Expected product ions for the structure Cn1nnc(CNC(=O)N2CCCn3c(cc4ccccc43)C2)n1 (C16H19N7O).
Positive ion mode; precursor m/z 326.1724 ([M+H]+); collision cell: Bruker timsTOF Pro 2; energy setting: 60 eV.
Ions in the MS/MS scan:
156.080 6 C11H10N+
155.073 5 C11H9N+
154.065 6 C11H8N+
144.081 100 C10H10N+
143.073 22 C10H9N+
130.066 7 C9H8N+
128.050 11 C9H6N+
127.055 8 C10H7+
117.070 9
115.055 13 C9H7+
103.054 5
91.055 6
CCS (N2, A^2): 172.7
